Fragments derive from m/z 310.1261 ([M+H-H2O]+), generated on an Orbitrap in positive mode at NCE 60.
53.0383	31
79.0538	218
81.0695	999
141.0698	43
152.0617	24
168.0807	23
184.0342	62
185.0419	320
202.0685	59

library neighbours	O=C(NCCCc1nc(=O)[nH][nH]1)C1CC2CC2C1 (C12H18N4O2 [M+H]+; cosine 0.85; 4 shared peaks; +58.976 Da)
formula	C19H21NO2S
fragments	202.0685 C12H12NS+, 185.0419 C12H9S+, 184.0342 C12H8S+, 81.0695 C6H9+, 79.0538 C6H7+
smiles	O=C(NCC(O)c1ccc(-c2cccs2)cc1)C1CC=CCC1
